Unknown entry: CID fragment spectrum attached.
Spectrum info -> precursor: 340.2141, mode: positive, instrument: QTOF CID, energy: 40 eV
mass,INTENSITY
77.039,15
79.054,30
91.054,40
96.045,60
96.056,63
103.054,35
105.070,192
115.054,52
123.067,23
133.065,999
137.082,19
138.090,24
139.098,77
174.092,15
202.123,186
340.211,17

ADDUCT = [M+H]+
NEUTRAL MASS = 339.2059
PRECURSOR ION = C19H26N5O+
FORMULA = C19H25N5O
RDBE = 10
GROUPS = amide, tertiary amine, aniline nitrogen, benzene ring, pyrrolidine, pyrimidine
SMILES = CCc1ccccc1C(=O)N1CCC(N(C)Cc2nccc(N)n2)C1
